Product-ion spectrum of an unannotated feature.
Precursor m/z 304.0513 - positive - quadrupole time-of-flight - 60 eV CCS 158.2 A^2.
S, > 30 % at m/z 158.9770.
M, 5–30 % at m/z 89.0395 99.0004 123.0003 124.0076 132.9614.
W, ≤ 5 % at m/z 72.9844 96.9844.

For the [M+H]+ case the neutral comes to 304.0513 - 1.0073 = 303.0440 Da.
Of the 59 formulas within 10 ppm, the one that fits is C13H15Cl2NO3 (+3.7 ppm, RDBE 6).
So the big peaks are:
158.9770 C7H5Cl2+, loss of C6H11NO3
124.0076 C7H5Cl+, loss of C6H11ClNO3
123.0003 C7H4Cl+, loss of C6H12ClNO3
89.0395 C7H5+, loss of C6H11Cl2NO3
Suggested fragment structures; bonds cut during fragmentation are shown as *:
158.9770 *Cc1c(Cl)cccc1Cl
Everything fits c1cc(Cl)c(CN2CCCC(O)(C(=O)O)C2)c(Cl)c1, a C13H15Cl2NO3 molecule.
